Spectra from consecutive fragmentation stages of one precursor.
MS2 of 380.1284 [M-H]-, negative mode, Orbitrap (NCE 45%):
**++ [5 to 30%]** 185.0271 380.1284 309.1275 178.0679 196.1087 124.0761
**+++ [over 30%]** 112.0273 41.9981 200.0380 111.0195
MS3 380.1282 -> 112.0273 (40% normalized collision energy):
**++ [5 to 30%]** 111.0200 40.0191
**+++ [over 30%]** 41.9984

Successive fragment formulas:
C17H22N3O5S- -(C13H18NO3S)-> C4H4N2O2-
Molecular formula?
C17H23N3O5S
Please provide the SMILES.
COCc1ccccc1S(=O)(=O)N1CCC(C2(C)NC(=O)NC2=O)CC1
